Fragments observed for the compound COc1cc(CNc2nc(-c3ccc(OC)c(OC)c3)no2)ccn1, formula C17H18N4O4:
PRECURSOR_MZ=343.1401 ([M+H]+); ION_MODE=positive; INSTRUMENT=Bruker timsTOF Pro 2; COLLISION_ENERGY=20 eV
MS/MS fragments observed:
mz,intensity
121.024,2
123.067,3
137.073,13
138.069,2
165.066,59
179.083,26
204.098,2
233.101,3
300.136,5
328.119,3
343.141,100
CCS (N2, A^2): 196.2
